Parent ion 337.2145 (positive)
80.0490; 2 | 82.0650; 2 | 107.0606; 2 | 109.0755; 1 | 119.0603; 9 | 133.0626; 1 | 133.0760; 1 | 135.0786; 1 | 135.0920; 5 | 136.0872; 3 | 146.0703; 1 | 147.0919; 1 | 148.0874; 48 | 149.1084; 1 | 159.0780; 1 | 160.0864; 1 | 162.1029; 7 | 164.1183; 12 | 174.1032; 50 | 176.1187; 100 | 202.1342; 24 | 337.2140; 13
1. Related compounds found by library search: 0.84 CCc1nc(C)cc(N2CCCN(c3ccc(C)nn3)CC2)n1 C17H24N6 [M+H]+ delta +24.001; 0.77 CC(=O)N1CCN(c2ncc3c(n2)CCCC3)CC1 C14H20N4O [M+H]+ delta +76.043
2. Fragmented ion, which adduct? [M+H]+
3. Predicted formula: C19H24N6
4. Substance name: 1,4-bis(2-cyclopropylpyrimidin-4-yl)-1,4-diazepane
5. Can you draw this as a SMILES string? c1cc(N2CCCN(c3ccnc(C4CC4)n3)CC2)nc(C2CC2)n1
6. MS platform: Bruker timsTOF Pro 2
7. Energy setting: 40 eV
8. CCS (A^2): 175.7
